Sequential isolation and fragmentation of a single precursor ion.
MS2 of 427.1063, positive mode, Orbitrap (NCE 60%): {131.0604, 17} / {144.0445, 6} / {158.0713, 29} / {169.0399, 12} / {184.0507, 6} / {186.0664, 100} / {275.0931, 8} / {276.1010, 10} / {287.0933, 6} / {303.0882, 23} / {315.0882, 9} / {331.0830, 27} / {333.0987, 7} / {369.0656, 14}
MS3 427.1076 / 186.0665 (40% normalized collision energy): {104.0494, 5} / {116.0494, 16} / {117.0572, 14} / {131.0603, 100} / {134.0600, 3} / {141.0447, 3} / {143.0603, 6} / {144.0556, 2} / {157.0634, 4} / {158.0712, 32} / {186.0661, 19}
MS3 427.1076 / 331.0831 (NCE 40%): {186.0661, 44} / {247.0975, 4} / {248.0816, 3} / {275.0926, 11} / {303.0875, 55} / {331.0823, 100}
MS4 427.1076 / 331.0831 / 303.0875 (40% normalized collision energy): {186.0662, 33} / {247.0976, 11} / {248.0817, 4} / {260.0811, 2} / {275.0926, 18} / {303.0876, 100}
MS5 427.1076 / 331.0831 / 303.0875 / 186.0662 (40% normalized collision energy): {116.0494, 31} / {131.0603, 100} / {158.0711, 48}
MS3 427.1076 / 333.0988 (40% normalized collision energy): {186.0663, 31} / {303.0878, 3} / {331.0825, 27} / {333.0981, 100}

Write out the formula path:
C20H19N4O5S+, minus C2H8O2S gives C18H11N4O3+, minus CO gives C17H11N4O2+
C20H19N4O5S+, minus C2H6O2S gives C18H13N4O3+
Adduct: [M+H]+
Formula: C20H18N4O5S
Smiles: COc1cccc(-c2nc3c(c(S(C)(=O)=O)nn3-c3ccccc3)c(=O)[nH]2)c1OC
Name: 6-(2,3-dimethoxyphenyl)-3-(methylsulfonyl)-1-phenyl-1,5-dihydro-4H-pyrazolo[3,4-d]pyrimidin-4-one
